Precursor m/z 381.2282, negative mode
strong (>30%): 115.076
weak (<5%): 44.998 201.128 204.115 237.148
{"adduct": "[M-H]-", "candidate_formulas": "C21H34O6 (-0.2 ppm), C17H30F4N4O (-0.3 ppm), C15H27FN10O (+0.4 ppm), C19H36F2O3S (+0.4 ppm), C22H30N4O2 (-3.7 ppm); 21 CHNOPSFCl formulas within 5 ppm", "formula": "C21H34O6", "fragments": "115.076 C6H11O2-", "class": "Organoheterocyclic compounds / Naphthofurans", "groups": "ester; alcohol", "smiles": "C(CCCC)C(=O)OC1C=C2COC(O)C2(O)C2(C)C(O)CCC(C)(C)C12", "name": "(1,9,9b-trihydroxy-6,6,9a-trimethyl-3,5,5a,7,8,9-hexahydro-1H-benzo[e][2]benzofuran-5-yl) hexanoate", "instrument": "Orbitrap ID-X", "collision_energy": "60% (normalized)"}
